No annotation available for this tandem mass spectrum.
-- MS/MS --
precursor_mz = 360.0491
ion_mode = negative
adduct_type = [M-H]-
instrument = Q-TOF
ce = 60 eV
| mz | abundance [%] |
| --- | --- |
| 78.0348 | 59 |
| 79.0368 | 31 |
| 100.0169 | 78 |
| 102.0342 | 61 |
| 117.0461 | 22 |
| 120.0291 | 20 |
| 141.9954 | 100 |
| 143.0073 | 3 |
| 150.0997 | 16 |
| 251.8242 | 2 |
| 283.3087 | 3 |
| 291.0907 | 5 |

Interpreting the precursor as [M-H]- gives M = 360.0491 + 1.0073, i.e. 361.0564 Da.
Candidate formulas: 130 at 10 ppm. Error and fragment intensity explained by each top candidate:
C13H16FN3O4S2 -0.7 ppm, 98%
C11H18F2NO6PS +0.9 ppm, 98%
C8H8F5N7O4 +1.6 ppm, 94%
C12H14F2N5O2PS -2.8 ppm, 98%
C13H14ClF2N5OS -3.3 ppm, 95%
Equal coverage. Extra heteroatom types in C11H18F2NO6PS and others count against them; C13H16FN3O4S2 stands (-0.7 ppm, RDBE 7).
Candidate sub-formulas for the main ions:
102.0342 C7H4N-, loss of C6H11FN2O4S2
78.0348 C5H4N-, loss of C8H11FN2O4S2
Here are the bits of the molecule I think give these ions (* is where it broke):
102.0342 *c1ccc(C#N)cc1*
In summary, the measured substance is O=S(C)(=O)NC1CCCN(S(=O)(=O)c2ccc(C#N)cc2F)C1, of composition C13H16FN3O4S2.
